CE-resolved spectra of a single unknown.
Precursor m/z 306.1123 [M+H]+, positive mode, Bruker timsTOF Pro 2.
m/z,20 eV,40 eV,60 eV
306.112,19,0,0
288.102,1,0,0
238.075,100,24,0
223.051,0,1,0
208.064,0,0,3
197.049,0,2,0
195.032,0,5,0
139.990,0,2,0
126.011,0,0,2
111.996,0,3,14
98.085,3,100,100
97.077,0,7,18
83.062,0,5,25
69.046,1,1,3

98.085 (C5H10N2+) becomes the base peak at high energy, while 238.075 (C11H13ClN3O+) holds that role at low energy.
{"fragments": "238.075 C11H13ClN3O+; 111.996 C5H3ClN+; 98.085 C5H10N2+; 97.077 C5H9N2+; 83.062 C4H7N2+", "formula": "C14H16ClN5O", "smiles": "C1CN(C)C(c2ncc[nH]2)CN1C(=O)c1ccc(Cl)cn1", "name": "4-(5-chloropyridine-2-carbonyl)-2-(1H-imidazol-2-yl)-1-methylpiperazine"}
